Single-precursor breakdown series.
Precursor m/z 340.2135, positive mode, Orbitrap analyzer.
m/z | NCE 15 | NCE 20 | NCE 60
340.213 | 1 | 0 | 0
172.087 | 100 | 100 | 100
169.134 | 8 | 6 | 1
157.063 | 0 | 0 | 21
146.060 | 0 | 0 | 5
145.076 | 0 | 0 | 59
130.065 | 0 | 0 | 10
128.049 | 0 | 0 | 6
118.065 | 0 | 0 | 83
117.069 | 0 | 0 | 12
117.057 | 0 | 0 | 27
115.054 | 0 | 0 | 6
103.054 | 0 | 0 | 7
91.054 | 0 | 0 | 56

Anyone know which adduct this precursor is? [M+H]+. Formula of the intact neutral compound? C19H25N5O. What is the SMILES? CC(NCCCC1(C#N)CCOCC1)c1ccc(-n2cncn2)cc1.
